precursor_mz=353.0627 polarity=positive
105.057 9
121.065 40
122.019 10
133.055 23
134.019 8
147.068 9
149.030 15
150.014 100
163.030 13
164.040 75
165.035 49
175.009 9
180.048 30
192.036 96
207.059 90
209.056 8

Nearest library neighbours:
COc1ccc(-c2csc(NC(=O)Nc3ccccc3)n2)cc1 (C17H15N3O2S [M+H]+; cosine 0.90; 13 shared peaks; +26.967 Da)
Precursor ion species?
[M+H]+
If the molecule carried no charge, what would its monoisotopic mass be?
352.0551
Formula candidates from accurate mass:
C15H16N2O4S2 (+0.8 ppm), C12H12ClF3N4O3 (+1.2 ppm), C12H20ClF3O2S2 (+2.5 ppm), C13H13FN6OS2 (-6.3 ppm); 138 CHNOPSFCl formulas within 10 ppm
Provide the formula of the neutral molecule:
C15H16N2O4S2
What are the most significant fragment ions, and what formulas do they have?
207.059 C10H11N2OS+; 192.036 C9H8N2OS+; 164.040 C8H8N2S+
Total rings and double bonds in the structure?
9
SMILES:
COc1ccc(-c2csc(NC(=O)C3CCS(=O)(=O)C3)n2)cc1
Instrument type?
Bruker timsTOF Pro 2
Energy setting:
60 eV
Collision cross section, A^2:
182.0
